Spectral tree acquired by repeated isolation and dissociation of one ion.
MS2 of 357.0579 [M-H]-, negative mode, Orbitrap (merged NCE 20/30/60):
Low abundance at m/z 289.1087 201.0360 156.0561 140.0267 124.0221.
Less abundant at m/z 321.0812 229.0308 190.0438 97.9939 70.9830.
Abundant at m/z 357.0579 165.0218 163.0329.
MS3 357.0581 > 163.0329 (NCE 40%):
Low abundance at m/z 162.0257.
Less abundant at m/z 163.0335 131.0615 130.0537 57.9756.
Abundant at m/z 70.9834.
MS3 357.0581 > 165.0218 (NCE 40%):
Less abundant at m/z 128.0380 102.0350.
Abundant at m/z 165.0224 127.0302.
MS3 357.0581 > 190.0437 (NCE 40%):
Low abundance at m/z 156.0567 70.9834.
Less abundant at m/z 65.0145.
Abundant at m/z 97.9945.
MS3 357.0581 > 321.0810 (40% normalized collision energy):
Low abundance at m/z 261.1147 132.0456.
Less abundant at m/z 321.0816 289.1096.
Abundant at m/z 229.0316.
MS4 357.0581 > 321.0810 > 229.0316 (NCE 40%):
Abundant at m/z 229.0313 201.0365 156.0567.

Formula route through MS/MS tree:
C17H14ClN4OS- -(C8H6ClNO)-> C9H8N3S-
C17H14ClN4OS- -(ClH)-> C17H13N4OS- -(C6H6N)-> C11H7N3OS-
{"formula": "C17H15ClN4OS", "smiles": "Cc1ccnc(Nc2ncc(C(=O)Nc3c(C)cccc3Cl)s2)c1"}
